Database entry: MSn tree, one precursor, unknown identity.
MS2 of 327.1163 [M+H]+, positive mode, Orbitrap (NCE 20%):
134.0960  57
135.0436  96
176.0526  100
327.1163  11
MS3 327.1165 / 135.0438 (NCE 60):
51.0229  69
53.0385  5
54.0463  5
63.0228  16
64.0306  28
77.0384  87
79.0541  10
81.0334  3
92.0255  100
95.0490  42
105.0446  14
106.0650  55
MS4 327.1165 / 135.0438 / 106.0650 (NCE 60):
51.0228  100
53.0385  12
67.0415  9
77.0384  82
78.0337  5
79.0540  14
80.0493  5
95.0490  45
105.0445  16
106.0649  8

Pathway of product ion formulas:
C18H19N2O2S+, minus C10H12N2S gives C8H7O2+
Based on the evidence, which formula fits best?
C18H18N2O2S
Assigned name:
N-(3,4-dihydro-1(2H)-quinolinylcarbonothioyl)-2-methoxybenzamide
Enter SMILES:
COc1ccccc1C(=O)NC(=S)N1CCCc2ccccc21
